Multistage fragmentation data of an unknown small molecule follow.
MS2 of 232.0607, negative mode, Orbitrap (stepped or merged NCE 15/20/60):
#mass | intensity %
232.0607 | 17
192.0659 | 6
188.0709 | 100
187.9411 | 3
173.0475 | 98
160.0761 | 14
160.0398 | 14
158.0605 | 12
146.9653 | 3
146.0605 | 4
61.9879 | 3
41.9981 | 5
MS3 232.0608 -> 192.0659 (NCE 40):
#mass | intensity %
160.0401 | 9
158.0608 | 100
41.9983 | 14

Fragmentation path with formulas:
C12H10NO4- -(C2O)-> C10H10NO3-
1. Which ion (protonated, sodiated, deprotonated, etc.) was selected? [M-H]-
2. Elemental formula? C12H11NO4
3. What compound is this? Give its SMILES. Cc1ccc2c(c1)C(=O)N(C(C)C(=O)O)C2=O
